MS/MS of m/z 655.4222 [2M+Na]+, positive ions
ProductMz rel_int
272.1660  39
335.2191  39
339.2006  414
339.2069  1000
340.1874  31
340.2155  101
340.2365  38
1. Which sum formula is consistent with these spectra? C19H28N2O2
2. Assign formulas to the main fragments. 272.1660 C17H22NO2+
3. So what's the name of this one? N-[(dimethylcarbamoyl)methyl]-N-propyl-2-(5,6,7,8-tetrahydronaphthalen-2-yl)acetamide
4. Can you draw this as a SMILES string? CCCN(CC(=O)N(C)C)C(=O)Cc1ccc2c(c1)CCCC2
5. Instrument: Bruker timsTOF Pro 2
6. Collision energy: 20 eV
7. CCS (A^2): 255.4
